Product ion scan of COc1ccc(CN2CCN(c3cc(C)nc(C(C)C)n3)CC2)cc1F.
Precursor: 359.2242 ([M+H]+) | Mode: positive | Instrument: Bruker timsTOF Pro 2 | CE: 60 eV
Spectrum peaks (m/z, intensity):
S > 30 %	136.1002	164.1191	165.1266	178.1346	139.0560 [C8H8FO+]	135.0923	121.0768
M 5–30 %	192.1502	219.1607 [C12H19N4+]	109.0767	191.1298	95.0612	162.1029 [C9H12N3+]	163.1139
Collision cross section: 199.0
